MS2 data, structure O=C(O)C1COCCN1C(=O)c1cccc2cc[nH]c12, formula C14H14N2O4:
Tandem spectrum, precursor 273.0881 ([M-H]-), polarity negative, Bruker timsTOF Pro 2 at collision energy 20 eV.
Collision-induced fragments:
160.0399 [999] 229.0979 [603] [C13H13N2O2-] 273.0888 [542] [C14H13N2O4-] 116.0503 [124] [C8H6N-] 199.0870 [22] [C12H11N2O-]
